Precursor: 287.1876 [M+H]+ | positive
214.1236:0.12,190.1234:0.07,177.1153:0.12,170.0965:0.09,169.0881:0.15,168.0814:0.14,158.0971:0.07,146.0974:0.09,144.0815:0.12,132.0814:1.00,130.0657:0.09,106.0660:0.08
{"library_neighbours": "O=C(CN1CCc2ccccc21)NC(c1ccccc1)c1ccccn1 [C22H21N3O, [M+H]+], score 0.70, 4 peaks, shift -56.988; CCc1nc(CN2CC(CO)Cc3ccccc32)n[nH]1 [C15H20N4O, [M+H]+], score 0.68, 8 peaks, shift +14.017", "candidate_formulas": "C8H24ClFN8 (+2.4 ppm), C16H22N4O (+3.4 ppm), C10H24F2N4O3 (-4.6 ppm); 11 CHNOPSFCl formulas within 10 ppm", "formula": "C16H22N4O", "fragments": "177.1153 C9H13N4+, 144.0815 C10H10N+, 132.0814 C9H10N+", "smiles": "CCn1cc(CN2CCC(CCO)c3ccccc32)nn1", "instrument": "Bruker timsTOF Pro 2", "collision_energy": "40 eV", "ccs": "166.4"}
